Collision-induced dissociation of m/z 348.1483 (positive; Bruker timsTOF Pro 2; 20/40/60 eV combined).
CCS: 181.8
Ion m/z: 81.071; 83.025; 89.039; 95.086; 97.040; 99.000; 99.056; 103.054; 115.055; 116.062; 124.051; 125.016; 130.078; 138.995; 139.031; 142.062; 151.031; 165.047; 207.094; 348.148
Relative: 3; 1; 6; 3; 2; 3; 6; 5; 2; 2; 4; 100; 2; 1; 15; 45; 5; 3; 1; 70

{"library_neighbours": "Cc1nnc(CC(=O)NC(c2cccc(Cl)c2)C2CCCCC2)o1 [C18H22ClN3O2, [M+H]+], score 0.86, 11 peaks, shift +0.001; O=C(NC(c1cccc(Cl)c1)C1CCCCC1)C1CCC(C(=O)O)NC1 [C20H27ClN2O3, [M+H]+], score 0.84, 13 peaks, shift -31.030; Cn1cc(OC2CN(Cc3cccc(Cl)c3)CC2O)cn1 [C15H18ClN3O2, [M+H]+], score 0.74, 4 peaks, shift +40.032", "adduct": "[M+H]+", "formula": "C18H22ClN3O2", "precursor_ion": "C18H23ClN3O2+", "rdbe": "9", "smiles": "Cc1nnc(CC(=O)NCC2(c3ccccc3Cl)CCCCC2)o1"}
